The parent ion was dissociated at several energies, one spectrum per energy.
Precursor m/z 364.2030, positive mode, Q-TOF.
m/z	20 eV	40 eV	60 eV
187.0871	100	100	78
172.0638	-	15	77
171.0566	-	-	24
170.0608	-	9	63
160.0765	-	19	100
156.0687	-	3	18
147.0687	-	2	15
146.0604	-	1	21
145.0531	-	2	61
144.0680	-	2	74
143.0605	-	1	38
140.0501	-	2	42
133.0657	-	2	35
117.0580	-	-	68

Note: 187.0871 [C11H11N2O+] is the top peak at low CE, replaced by 160.0765 [C10H10NO+] once the energy is high.
adduct: [M+H]+
fragments: 187.0871 C11H11N2O+; 172.0638 C10H8N2O+; 171.0566 C10H7N2O+; 170.0608 C11H8NO+; 160.0765 C10H10NO+; 156.0687 C10H8N2+; 147.0687 C9H9NO+; 146.0604 C9H8NO+
formula: C22H25N3O2
smiles: c1ccccc1C1OCCC1CNCc1c[nH]nc1-c1ccc(OC)cc1
